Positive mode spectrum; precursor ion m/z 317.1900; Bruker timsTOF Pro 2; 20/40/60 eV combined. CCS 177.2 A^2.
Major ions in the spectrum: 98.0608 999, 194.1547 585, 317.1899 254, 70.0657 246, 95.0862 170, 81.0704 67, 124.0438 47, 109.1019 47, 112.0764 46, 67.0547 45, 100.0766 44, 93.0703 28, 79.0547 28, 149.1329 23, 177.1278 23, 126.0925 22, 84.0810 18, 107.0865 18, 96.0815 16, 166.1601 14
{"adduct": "[M+H]+", "neutral_mass": "316.1821", "precursor_ion": "C15H29N2O3S+", "fragments": "194.1547 C12H20NO+; 124.0438 C3H10NO2S+; 112.0764 C6H10NO+; 109.1019 C8H13+; 98.0608 C5H8NO+; 95.0862 C7H11+; 81.0704 C6H9+; 70.0657 C4H8N+", "diagnostic_ions": "70.0657 = pyrrolinium (proline/pyrrolidine immonium)", "formula": "C15H28N2O3S", "rdbe": "3", "groups": "urea; pyrrolidine", "smiles": "CS(=O)(=O)CCNC(=O)N1CCCC1CC1CCCCC1"}
